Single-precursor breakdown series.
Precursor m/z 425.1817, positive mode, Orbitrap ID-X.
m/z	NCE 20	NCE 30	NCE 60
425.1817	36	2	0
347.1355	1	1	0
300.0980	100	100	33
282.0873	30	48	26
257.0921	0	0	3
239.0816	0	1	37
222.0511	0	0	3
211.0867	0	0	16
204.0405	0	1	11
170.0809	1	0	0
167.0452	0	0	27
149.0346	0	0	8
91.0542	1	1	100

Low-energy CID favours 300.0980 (C15H14N3O4+), whereas high-energy CID favours 91.0542 (C7H7+).
1. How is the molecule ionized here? [M+H]+
2. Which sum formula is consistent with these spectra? C22H24N4O5
3. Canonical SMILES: c1cccc(Cn2c(=O)[nH]c3c(C(=O)N4CCC(C(=O)OC)CC4)cn(C)c3c2=O)c1
